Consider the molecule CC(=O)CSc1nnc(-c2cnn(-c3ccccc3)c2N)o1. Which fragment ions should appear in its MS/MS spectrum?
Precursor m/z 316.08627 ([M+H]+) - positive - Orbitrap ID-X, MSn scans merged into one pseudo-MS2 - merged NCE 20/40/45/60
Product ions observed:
51.02287 6
77.03843 7 C6H5+
95.04895 5
104.04925 9
114.03367 7
119.06015 7
131.06015 28
158.07101 6 C9H8N3+
184.07424 13 C10H8N4+
185.08204 16 C10H9N4+
186.06602 39
316.08628 100 C14H14N5O2S+
